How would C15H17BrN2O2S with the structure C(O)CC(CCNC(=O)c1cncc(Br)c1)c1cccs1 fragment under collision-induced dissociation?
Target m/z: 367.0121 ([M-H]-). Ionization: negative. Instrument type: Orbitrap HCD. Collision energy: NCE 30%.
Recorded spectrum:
- strong, 30-100%: 41.998, 78.918, 367.012
- medium, 5-30%: 155.945, 198.951, 210.059, 330.991
- weak, 0-5%: 125.042, 328.993, 349.002
